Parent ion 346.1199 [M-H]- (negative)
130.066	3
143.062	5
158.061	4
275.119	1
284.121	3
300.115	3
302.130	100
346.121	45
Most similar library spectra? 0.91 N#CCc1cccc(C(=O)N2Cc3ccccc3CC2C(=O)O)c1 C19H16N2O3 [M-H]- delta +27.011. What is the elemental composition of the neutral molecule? C20H17N3O3. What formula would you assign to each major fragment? 302.130 C19H16N3O-, 300.115 C19H14N3O-, 158.061 C10H8NO-, 143.062 C9H7N2-. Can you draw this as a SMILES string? O=C(O)C1Cc2ccccc2CN1C(=O)c1cccc(-n2cccn2)c1. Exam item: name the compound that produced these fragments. 2-[3-(1H-pyrazol-1-yl)benzoyl]-1,2,3,4-tetrahydroisoquinoline-3-carboxylic acid. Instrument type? Bruker timsTOF Pro 2. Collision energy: 20 eV. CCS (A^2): 183.9.
